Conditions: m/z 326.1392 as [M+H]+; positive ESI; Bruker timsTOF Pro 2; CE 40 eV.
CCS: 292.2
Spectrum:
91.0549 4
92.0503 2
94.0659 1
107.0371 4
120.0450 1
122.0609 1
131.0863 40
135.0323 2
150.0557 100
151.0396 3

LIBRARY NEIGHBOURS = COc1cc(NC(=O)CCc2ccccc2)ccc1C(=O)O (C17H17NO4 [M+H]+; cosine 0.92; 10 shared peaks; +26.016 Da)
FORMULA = C19H19NO4
FRAGMENTS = 150.0557 C8H8NO2+, 131.0863 C10H11+, 107.0371 C6H5NO+, 91.0549 C7H7+
SMILES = c12ccccc1CCCC2C(=O)Nc1ccc(C(=O)O)c(OC)c1
NAME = 2-methoxy-4-(1,2,3,4-tetrahydronaphthalene-1-amido)benzoic acid
